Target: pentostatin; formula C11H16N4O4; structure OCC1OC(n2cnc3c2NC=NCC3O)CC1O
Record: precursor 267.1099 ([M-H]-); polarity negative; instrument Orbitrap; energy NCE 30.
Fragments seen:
Tall [> 30 %]: 151.062. Medium [5–30 %]: 177.078 / 133.052.
